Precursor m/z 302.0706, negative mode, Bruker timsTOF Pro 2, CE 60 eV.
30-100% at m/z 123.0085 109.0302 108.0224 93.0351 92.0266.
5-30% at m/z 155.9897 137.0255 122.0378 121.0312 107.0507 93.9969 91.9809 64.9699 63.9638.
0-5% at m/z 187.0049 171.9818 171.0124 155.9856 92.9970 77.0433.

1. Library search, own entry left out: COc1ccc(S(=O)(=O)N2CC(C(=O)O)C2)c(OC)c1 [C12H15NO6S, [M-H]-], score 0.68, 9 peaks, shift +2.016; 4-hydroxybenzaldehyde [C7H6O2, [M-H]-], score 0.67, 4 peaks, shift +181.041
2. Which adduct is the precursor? [M-H]-
3. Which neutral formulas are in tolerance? C12H17NO6S (+0.7 ppm), C9H14F4N3O2P (+6.3 ppm), C11H18N3O3PS (-9.1 ppm); 50 CHNOPSFCl formulas within 10 ppm
4. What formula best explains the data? C12H17NO6S
5. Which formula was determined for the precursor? C12H16NO6S-
6. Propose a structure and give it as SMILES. COc1cccc(S(=O)(=O)N(C)CCC(=O)O)c1OC
